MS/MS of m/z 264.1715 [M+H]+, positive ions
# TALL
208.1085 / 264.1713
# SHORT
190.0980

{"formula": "C14H21N3O2", "precursor_ion": "C14H22N3O2+", "neutral_losses": "C4H8 (butene) to 208.1085", "smiles": "CC(C)COc1cncc(N2CC(O)C3(CC3)C2)n1", "name": "5-[6-(2-methylpropoxy)pyrazin-2-yl]-5-azaspiro[2.4]heptan-7-ol", "instrument": "Bruker timsTOF Pro 2", "collision_energy": "20 eV", "ccs": "169.5"}
